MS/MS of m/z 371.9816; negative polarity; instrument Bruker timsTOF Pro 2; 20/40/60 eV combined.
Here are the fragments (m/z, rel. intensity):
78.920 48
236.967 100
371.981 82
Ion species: [M-H]-. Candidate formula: C16H12BrN3OS. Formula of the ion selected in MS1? C16H11BrN3OS-. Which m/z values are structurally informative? 78.920 = bromide. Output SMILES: Cc1ccc(C(=O)Nc2nc(-c3ccccc3)ns2)c(Br)c1.
